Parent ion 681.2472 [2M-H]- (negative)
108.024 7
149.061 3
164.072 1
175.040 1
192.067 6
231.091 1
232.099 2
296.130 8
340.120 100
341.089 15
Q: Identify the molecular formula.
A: C19H19NO5
Q: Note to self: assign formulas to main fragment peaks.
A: 340.120 C19H18NO5-, 296.130 C18H18NO3-, 192.067 C10H10NO3-, 149.061 C9H9O2-
Q: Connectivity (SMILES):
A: c1ccc(CCNC(=O)C2Oc3ccccc3OC2C)cc1C(=O)O
Q: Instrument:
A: Bruker timsTOF Pro 2
Q: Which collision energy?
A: stepped 20/40/60 eV
Q: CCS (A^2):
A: 251.2
